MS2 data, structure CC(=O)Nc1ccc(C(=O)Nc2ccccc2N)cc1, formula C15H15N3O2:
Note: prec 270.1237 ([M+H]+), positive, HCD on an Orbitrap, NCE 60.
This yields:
162.055 3
121.028 9
120.044 100
110.060 3
92.049 14
65.038 3
